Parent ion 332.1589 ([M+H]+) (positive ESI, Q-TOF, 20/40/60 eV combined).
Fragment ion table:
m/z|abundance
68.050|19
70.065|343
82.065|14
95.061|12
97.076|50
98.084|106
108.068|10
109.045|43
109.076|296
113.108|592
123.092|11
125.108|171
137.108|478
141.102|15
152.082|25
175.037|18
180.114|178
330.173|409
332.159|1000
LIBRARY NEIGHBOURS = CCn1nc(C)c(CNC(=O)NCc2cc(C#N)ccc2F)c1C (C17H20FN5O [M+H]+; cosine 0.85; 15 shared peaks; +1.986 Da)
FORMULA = C15H20F3N3O2
PRECURSOR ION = C15H21F3N3O2+
FRAGMENTS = 125.108 C7H13N2+; 113.108 C6H13N2+; 109.076 C6H9N2+; 98.084 C5H10N2+; 70.065 C4H8N+
SMILES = CN1CCN(CC(=O)NCc2ccccc2OC(F)(F)F)CC1
